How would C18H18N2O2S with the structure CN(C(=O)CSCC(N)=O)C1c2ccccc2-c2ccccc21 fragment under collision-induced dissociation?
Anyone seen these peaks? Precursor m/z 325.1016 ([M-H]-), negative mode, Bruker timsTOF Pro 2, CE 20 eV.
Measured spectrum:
90.002 / 100% "C2H4NOS-"
209.055 / 5%
221.088 / 5%
266.063 / 7% "C16H12NOS-"
325.098 / 41% "C18H17N2O2S-"
CCS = 174.7
